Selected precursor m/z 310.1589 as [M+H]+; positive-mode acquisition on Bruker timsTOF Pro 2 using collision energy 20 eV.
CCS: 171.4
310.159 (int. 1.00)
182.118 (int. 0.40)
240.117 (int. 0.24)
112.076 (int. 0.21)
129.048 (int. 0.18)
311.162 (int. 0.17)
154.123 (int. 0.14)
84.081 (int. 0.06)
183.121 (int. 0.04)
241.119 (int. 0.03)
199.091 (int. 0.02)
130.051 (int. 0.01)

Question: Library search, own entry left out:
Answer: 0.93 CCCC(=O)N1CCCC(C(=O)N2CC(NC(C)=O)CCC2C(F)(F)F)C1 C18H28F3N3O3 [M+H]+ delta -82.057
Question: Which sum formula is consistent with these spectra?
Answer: C15H23N3O2S
Question: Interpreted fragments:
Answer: 240.117 C11H18N3OS+; 182.118 C10H16NO2+; 154.123 C9H16NO+; 129.048 C5H9N2S+; 112.076 C6H10NO+; 84.081 C5H10N+
Question: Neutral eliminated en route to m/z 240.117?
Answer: C4H6O
Question: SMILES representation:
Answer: CCCC(=O)N1CCCC(C(=O)Nc2ncc(CC)s2)C1
